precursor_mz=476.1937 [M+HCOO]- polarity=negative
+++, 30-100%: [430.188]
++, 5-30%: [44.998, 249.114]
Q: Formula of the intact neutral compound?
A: C24H25N5O3
Q: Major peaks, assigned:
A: 430.188 C24H24N5O3-
Q: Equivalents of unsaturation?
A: 15
Q: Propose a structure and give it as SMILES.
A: COCCNC(=O)Cc1c(C)n(Cc2ccccc2)c2nc(-c3ccccc3)nn2c1=O
Q: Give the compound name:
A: 2-{4-BENZYL-5-METHYL-7-OXO-2-PHENYL-4H,7H-[1,2,4]TRIAZOLO[1,5-A]PYRIMIDIN-6-YL}-N-(2-METHOXYETHYL)ACETAMIDE
Q: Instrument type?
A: Orbitrap ID-X
Q: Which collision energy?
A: NCE 15%
